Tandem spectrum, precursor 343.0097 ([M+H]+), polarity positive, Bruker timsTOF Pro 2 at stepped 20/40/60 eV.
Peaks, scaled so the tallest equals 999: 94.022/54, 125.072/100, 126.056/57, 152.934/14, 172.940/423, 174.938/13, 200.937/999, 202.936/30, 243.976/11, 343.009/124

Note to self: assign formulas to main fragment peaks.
200.937 C7H3BrFO+; 172.940 C6H3BrF+; 94.022 C6H3F+
Fragment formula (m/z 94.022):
C6H3F+
MolecularFormula:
C13H12BrFN2O3
What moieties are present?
amide, imide, benzene ring, aryl fluoride, aryl bromide
Output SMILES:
O=C(NCCN1C(=O)CCC1=O)c1ccc(Br)c(F)c1
